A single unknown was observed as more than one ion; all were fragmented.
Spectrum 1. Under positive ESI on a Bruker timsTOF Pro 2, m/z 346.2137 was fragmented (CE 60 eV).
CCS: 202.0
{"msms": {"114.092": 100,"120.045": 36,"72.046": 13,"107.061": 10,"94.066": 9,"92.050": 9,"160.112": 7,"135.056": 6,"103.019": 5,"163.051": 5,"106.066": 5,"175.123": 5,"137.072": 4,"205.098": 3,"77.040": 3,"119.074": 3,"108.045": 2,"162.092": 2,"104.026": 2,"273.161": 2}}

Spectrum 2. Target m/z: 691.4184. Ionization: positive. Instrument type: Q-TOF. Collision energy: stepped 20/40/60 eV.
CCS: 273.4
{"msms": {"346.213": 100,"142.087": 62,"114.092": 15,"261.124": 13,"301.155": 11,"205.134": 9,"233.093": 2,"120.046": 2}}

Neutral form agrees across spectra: 345.2064 from 346.2137 as [M+H]+; 345.2056 from 691.4184 as [2M+H]+.
{"formula": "C19H27N3O3", "fragments": "from the [2M+H]+ precursor, 346.213 C19H28N3O3+; 301.155 C17H21N2O3+; 261.124 C14H17N2O3+; 142.087 C7H12NO2+; 114.092 C6H12NO+", "smiles": "O=C(NC1CCCC1)c1ccc(NC(=O)CCCC(=O)NCC)cc1"}
